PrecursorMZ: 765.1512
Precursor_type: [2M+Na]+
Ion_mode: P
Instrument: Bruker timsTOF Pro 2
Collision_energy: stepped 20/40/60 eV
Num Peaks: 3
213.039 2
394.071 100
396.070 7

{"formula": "C17H16F3NO3S", "smiles": "O=S(=O)(Nc1ccccc1OCC(F)(F)F)c1ccc2c(c1)CCC2"}
